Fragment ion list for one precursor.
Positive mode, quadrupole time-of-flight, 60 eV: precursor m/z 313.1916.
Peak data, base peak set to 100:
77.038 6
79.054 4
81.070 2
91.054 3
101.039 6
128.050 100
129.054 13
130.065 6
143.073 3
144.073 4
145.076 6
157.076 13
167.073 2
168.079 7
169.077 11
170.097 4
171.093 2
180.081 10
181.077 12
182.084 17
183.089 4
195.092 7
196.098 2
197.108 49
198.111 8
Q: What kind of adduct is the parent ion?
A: [M+H]+
Q: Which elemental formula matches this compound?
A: C19H24N2O2
Q: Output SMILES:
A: CC1(O)CCOCC1C1CCCN1c1ccc2ccccc2n1
